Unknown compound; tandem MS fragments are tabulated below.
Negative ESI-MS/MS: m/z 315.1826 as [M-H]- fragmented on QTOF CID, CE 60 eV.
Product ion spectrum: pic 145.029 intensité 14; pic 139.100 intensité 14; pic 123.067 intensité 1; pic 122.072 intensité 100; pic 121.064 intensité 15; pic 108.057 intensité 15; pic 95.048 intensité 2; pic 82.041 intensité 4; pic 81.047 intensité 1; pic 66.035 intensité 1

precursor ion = C17H23N4O2-
formula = C17H24N4O2
groups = amide; methoxy; benzene ring
smiles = C(=O)(CC(C)c1cccc(OC)c1)NC(CC)c1nc(C)n[nH]1
